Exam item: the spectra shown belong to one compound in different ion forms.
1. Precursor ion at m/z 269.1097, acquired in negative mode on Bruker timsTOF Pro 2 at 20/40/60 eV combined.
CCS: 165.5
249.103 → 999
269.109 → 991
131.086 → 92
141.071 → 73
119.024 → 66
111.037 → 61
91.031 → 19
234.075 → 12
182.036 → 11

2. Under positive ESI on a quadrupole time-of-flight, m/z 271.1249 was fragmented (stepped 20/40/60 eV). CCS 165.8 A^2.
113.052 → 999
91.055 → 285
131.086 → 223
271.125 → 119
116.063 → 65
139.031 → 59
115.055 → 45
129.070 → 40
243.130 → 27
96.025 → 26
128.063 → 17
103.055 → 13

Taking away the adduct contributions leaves 270.1170 from 269.1097 as [M-H]-; 270.1176 from 271.1249 as [M+H]+.
- Formula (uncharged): C16H15FN2O
- Fragmentation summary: from the [M+H]+ precursor, 139.031 C6H4FN2O+, 116.063 C9H8+, 115.055 C9H7+, 113.052 C5H6FN2+, 91.055 C7H7+
- Propose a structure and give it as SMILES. C(=O)(Nc1ccncc1F)C(c1ccccc1)C1CC1
